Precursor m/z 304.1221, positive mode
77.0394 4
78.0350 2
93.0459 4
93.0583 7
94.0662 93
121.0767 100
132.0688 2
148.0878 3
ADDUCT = [M+H]+
CANDIDATE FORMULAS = C16H18ClN3O (+3.2 ppm), C11H23F2NO2S2 (+3.3 ppm), C13H22ClN3OS (-7.9 ppm); 35 CHNOPSFCl formulas within 10 ppm
FORMULA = C16H18ClN3O
PRECURSOR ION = C16H19ClN3O+
GROUPS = methoxy, tertiary amine, benzene ring, pyridine, aryl chloride
SMILES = COc1ccc(CN2CCc3nccc(N)c3C2)cc1Cl
INSTRUMENT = Bruker timsTOF Pro 2
COLLISION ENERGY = 60 eV
CCS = 176.3
